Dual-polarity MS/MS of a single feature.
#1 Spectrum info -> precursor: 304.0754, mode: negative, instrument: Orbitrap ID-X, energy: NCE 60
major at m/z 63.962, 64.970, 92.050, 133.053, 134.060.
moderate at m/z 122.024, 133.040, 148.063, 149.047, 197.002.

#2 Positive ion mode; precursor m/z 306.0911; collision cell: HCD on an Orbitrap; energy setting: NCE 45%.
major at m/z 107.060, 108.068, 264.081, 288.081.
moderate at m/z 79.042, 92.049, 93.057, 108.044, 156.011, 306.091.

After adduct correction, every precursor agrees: 305.0827 from 304.0754 as [M-H]-, 305.0838 from 306.0911 as [M+H]+.
Which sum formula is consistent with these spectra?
C14H15N3O3S
Interpreted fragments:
from the [M-H]- precursor, 134.060 C8H8NO-, 133.053 C8H7NO-, 92.050 C6H6N-, 64.970 HO2S-, 63.962 O2S-
Best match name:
N-(4-{[(3-pyridinylmethyl)amino]sulfonyl}phenyl)acetamide
Structure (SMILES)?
CC(=O)Nc1ccc(S(=O)(=O)NCc2cccnc2)cc1
